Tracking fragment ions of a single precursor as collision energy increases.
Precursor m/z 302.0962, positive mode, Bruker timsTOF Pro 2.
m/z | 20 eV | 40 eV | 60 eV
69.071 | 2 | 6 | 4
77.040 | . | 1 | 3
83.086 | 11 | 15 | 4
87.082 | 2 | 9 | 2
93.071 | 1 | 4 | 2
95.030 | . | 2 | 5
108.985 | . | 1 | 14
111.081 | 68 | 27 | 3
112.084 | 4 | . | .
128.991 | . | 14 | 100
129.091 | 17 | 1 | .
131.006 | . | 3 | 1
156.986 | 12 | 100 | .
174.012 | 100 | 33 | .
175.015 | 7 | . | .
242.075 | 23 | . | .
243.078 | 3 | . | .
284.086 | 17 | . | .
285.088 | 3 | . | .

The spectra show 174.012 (C7H6ClFNO+) as the strongest signal at low energy, with 128.991 (C6H3ClF+) taking its place at high energy.
Which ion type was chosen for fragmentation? [M+H]+
Propose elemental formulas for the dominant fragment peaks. 284.086 C14H16ClFNO2+, 242.075 C12H14ClFNO+, 174.012 C7H6ClFNO+, 156.986 C7H3ClFO+, 129.091 C7H13O2+, 128.991 C6H3ClF+, 111.081 C7H11O+, 83.086 C6H11+
Provide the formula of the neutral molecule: C14H17ClFNO3
SMILES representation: CC(C)C(C)(CC(=O)O)NC(=O)c1ccc(Cl)c(F)c1
